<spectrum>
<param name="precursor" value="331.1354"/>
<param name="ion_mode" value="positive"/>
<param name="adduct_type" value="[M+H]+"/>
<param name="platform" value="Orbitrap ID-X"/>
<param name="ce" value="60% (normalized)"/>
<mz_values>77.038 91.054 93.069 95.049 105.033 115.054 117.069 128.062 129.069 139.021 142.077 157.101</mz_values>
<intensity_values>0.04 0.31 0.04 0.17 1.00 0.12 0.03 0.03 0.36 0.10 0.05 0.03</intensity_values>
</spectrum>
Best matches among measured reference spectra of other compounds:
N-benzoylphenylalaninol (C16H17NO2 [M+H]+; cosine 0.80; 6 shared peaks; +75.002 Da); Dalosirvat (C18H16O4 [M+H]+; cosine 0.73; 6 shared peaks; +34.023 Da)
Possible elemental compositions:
C12H19FN6O2S (+2.1 ppm), C19H22O3S (-2.6 ppm), C16H24Cl2N2O (+4.7 ppm); 31 CHNOPSFCl formulas within 5 ppm
Proposed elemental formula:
C19H22O3S
What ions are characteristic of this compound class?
105.033 = benzoyl, 77.038 = phenyl
Notes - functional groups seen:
sulfone; ketone; benzene ring
Annotated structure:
Cc1ccc(S(=O)(=O)CCCCCC(=O)c2ccccc2)cc1
Compound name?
6-[(4-methylphenyl)sulfonyl]-1-phenyl-1-hexanone
